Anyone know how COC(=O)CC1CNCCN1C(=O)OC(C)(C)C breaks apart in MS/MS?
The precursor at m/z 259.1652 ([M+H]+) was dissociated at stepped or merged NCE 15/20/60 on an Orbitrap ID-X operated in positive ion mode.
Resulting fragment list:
BEGIN PEAKS
44.0496 ... 2
56.0495 ... 16
57.0699 ... 10
83.0605 ... 3
85.0761 ... 83
99.0442 ... 13
159.1128 ... 100
203.1028 ... 59
END PEAKS
